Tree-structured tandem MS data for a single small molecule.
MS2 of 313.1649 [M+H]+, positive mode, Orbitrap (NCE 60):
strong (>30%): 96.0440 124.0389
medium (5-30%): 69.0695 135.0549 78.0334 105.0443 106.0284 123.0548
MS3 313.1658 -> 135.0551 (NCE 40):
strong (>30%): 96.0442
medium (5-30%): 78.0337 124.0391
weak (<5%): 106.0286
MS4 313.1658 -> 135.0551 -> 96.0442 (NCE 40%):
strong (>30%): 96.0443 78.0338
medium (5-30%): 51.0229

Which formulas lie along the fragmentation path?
C17H21N4O2+ -(C10H14N2O)-> C7H7N2O+ -(C2HN)-> C5H6NO+
FORMULA	C17H20N4O2
SMILES	O=C(NCCCCCNC(=O)c1ccccn1)c1ccccn1
